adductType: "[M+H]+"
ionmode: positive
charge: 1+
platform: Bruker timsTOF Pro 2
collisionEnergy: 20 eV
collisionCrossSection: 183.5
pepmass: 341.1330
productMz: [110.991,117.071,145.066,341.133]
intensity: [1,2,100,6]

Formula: C19H20N2O2S
Assigned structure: O=C(c1cccs1)N1CCN(C(=O)c2cccc3c2CCC3)CC1
